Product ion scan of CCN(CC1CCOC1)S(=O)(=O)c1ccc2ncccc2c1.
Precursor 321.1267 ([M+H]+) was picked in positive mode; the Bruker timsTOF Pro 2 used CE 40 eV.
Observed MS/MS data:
129.0577 100
130.0650 36
146.0605 35
128.0499 26
192.0117 9
194.0273 5
128.1073 4
237.0699 3
98.0969 3
145.0524 3
102.0470 2
